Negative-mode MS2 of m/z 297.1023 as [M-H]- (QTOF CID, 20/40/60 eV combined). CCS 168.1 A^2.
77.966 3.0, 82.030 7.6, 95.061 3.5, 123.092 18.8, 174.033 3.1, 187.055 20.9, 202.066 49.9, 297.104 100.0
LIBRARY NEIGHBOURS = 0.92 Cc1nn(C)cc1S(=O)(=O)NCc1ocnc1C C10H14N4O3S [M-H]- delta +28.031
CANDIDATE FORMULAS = C12H18N4O3S (-1.3 ppm), C12H15F5N2O (-2.9 ppm), C20H14N2O (-3.5 ppm), C7H13F3N8O2 (-6.0 ppm), C12H15FN4O4 (+6.2 ppm); 37 CHNOPSFCl formulas within 10 ppm
FORMULA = C12H18N4O3S
FRAGMENTS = 202.066 C7H12N3O2S-, 187.055 C7H11N2O2S-, 123.092 C7H11N2-
SMILES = CCn1nc(C)c(S(=O)(=O)NCc2ocnc2C)c1C
NAME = 1-ethyl-3,5-dimethyl-N-[(4-methyl-1,3-oxazol-5-yl)methyl]-1H-pyrazole-4-sulfonamide
